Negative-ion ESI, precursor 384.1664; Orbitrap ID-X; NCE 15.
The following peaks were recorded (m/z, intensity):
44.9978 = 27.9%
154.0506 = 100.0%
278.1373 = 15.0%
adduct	[M+HCOO]-
formula	C17H25NO6
rdbe	6
class	Piperidinones
smiles	CC(=O)OC1(C)CC(C)C(=O)C(C(O)CC2CC(=O)NC(=O)C2)C1
name	Acetoxycycloheximide
reported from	Streptomyces pulveraceus
